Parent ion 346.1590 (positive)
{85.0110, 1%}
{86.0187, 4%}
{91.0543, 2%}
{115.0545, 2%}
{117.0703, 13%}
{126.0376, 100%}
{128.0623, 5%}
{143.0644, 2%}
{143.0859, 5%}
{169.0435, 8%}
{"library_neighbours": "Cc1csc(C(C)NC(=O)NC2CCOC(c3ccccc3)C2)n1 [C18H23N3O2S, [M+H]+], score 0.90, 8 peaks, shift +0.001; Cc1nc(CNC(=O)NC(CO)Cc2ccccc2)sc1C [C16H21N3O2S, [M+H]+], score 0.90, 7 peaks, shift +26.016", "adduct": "[M+H]+", "neutral_mass": "345.1511", "formula": "C18H23N3O2S", "rdbe": "9", "smiles": "Cc1nc(CNC(=O)NC2CCOC(c3ccccc3)C2)sc1C", "instrument": "Bruker timsTOF Pro 2", "collision_energy": "40 eV", "ccs": "190.2"}
